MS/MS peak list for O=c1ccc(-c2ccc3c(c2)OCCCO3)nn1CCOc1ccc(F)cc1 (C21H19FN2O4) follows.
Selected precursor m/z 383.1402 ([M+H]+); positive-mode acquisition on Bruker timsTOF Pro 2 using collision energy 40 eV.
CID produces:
(271.1082,100)|(245.0933,4)|(244.0937,6)|(243.1127,5)|(243.0770,3)|(230.0722,6)|(229.0772,3)|(228.0902,3)|(226.0509,3)|(215.0827,3)|(213.0671,6)|(202.0778,5)|(201.0676,4)|(198.0452,4)|(185.0720,7)|(121.0654,3)
